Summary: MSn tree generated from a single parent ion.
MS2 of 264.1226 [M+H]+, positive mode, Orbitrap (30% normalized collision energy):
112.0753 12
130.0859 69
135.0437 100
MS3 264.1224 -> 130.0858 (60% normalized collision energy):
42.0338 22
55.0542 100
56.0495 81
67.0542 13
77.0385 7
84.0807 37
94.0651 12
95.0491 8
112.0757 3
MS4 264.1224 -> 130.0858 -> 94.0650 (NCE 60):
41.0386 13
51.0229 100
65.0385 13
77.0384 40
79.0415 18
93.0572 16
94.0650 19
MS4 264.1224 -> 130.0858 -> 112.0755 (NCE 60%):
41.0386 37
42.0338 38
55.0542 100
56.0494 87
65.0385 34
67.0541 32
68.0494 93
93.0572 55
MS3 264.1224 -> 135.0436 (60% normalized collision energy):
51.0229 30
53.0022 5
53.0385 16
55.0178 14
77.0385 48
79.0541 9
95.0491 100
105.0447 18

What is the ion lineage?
C14H18NO4+ -(C8H6O2)-> C6H12NO2+ -(H4O2)-> C6H8N+
C14H18NO4+ -(C8H6O2)-> C6H12NO2+ -(H2O)-> C6H10NO+
C14H18NO4+ -(C6H11NO2)-> C8H7O2+
Formula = C14H17NO4
Smiles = C(=O)(O)C1CCN(C(=O)c2cc(C)ccc2O)CC1
Name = 1-(2-hydroxy-5-methylbenzoyl)piperidine-4-carboxylic acid
